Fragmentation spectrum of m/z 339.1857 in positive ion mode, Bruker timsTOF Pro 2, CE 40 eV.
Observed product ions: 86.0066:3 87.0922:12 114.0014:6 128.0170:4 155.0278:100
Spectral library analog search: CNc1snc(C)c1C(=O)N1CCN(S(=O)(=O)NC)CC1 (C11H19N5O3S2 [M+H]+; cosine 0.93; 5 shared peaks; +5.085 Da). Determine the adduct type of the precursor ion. [M+H]+. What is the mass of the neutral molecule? 338.1776. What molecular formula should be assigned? C16H26N4O2S. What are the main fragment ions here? 155.0278 C6H7N2OS+; 128.0170 C5H6NOS+; 87.0922 C4H11N2+. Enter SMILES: CNc1snc(C)c1C(=O)N1CCN(C(=O)CC(C)(C)C)CC1. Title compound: 3,3-dimethyl-1-{4-[3-methyl-5-(methylamino)-1,2-thiazole-4-carbonyl]piperazin-1-yl}butan-1-one.
